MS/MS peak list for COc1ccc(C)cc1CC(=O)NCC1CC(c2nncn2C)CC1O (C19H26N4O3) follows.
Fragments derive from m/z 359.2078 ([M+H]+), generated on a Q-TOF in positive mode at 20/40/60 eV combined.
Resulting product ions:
77.039 (11), 79.055 (15), 84.056 (12), 97.065 (4), 103.055 (6), 105.071 (49), 107.087 (4), 110.072 (3), 134.072 (2), 135.082 (46), 146.072 (5), 147.080 (11), 150.103 (8), 162.104 (90), 179.130 (57), 180.121 (17), 197.141 (63), 341.198 (27), 359.209 (100)
Collision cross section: 187.7
